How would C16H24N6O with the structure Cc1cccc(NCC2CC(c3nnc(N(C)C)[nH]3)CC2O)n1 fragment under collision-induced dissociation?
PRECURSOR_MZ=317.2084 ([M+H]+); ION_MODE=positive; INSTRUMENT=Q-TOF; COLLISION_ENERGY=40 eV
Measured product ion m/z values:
```text
92.050   7
109.077   8
121.077   49
163.099   56
175.098   12
176.106   17
179.131   8
191.130   100
```
